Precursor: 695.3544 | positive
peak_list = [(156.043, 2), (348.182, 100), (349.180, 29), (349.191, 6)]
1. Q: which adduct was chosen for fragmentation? [2M+H]+
2. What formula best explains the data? C20H21N5O
3. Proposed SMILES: Cc1ccc(NC2CCN(C(=O)c3cccc4cccnc34)CC2)nn1
4. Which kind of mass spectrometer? Bruker timsTOF Pro 2
5. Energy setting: 40 eV
